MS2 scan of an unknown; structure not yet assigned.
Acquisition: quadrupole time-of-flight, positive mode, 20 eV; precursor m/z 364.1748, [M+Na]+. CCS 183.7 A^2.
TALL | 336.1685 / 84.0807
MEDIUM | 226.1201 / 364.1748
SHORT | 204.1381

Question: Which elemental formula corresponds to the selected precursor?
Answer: C18H23N5NaO2+
Question: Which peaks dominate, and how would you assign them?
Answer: 336.1685 C18H23N3NaO2+; 226.1201 C13H17NNaO+; 84.0807 C5H10N+
Question: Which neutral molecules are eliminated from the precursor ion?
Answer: N2 (nitrogen) to 336.1685
Question: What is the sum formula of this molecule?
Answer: C18H23N5O2
Question: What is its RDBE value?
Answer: 10
Question: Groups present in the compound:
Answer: amide, piperidine, alkyne
Question: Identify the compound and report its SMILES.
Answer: C#CCCC1(CCC(=O)N2CCCCC2c2noc(C3CC3)n2)N=N1
